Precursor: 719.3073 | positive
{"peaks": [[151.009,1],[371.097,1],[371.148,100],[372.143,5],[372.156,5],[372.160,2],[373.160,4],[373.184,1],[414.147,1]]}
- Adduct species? [2M+Na]+
- Composition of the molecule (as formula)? C20H20N4O2
- MS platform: Bruker timsTOF Pro 2
- Collision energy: stepped 20/40/60 eV
- CCS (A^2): 253.2
